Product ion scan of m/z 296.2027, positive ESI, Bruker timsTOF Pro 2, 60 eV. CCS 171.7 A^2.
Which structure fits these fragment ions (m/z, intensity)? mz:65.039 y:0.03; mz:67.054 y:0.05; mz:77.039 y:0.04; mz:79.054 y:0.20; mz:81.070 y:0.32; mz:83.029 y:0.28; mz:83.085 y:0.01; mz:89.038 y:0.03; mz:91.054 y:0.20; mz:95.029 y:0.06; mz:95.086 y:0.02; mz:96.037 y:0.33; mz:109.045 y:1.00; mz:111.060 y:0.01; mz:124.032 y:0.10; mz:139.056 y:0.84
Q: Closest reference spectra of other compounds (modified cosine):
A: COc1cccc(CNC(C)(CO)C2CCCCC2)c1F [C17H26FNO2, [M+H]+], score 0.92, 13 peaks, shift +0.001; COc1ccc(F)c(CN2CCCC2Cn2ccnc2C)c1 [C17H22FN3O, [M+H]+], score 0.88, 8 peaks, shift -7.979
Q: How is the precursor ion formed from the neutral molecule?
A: [M+H]+
Q: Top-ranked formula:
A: C17H26FNO2
Q: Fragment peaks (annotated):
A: 139.056 C8H8FO+, 109.045 C7H6F+, 96.037 C6H5F+
Q: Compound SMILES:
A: COc1ccc(F)c(CNC(C)(CO)C2CCCCC2)c1
